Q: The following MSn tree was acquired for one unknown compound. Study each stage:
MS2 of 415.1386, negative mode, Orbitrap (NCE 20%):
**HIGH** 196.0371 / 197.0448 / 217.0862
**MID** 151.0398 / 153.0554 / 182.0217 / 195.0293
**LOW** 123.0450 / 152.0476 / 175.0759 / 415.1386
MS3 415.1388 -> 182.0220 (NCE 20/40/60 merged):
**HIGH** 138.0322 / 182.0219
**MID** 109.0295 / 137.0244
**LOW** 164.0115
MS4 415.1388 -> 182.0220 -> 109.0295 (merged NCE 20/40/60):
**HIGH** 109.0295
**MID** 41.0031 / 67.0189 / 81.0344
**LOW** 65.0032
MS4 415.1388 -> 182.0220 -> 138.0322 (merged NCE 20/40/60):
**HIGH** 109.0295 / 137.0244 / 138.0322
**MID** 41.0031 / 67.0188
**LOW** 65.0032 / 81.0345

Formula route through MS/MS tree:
C22H23O8- -(C14H17O3)-> C8H6O5- -(C2HO3)-> C6H5O2-
C22H23O8- -(C14H17O3)-> C8H6O5- -(CO2)-> C7H6O3-
Ion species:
[M-H]-
Which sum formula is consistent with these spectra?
C22H24O8
Which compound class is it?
Organoheterocyclic compounds > Azaphilones
Output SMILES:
CC=CC1=CC2=C(CO1)C(=O)C(C)(O)C(OC(=O)c1c(O)cc(OC)c(O)c1C)C2
